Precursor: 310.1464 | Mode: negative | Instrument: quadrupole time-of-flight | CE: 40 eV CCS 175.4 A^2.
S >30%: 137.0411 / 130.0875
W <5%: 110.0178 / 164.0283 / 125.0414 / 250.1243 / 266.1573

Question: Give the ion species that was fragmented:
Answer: [M-H]-
Question: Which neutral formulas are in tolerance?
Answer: C9H22FN7O2S (-1.0 ppm), C16H22FNO4 (+1.3 ppm), C12H21N7OS (+2.7 ppm), C10H23FN5O3P (+4.6 ppm), C14H21F4NO2 (+9.1 ppm); 28 CHNOPSFCl formulas within 10 ppm
Question: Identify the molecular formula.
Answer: C16H22FNO4
Question: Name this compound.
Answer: 2-[3-(3-fluoro-4-methoxyphenyl)propanamido]-2,3-dimethylbutanoic acid
Question: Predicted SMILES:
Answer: c1cc(CCC(=O)NC(C)(C(=O)O)C(C)C)cc(F)c1OC
